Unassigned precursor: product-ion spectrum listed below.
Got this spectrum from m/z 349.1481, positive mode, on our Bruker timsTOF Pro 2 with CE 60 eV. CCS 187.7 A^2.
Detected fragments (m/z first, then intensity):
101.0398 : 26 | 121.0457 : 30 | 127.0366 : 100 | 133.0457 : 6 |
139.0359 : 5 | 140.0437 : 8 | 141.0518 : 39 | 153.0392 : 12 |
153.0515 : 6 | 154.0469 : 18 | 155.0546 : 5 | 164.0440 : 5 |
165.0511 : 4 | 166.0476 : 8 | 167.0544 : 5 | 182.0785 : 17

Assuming [M+H]+, subtracting the adduct gives 349.1481 - 1.0073 = 348.1408 Da for the neutral.
10 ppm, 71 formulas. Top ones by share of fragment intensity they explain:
C14H19F3N4O3 -0.3 ppm, 100%
C12H16N10O3 +0.4 ppm, 100%
C10H18F2N10S +1.0 ppm, 100%
C17H18F2N4O2 +3.0 ppm, 100%
Explained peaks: C17H18F2N4O2 ties C12H16N10O3. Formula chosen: C17H18F2N4O2 (+3.0 ppm, RDBE 10).
Product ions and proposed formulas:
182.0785 C10H10F2N+, loss of C7H9N3O2
166.0476 C9H6F2N+, loss of C8H13N3O2
164.0440 C7H6N3O2+, loss of C10H13F2N
154.0469 C8H6F2N+, loss of C9H13N3O2
153.0515 C9H7F2+, loss of C8H12N4O2
141.0518 C8H7F2+, loss of C9H12N4O2
127.0366 C7H5F2+, loss of C10H14N4O2
Interpreted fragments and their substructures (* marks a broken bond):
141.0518 *CC(*)c1ccc(F)cc1F
127.0366 *C(*)c1ccc(F)cc1F
Structure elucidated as O=C(Cn1cc(C2CC2)nn1)N1CCOC(c2ccc(F)cc2F)C1; its formula is C17H18F2N4O2.
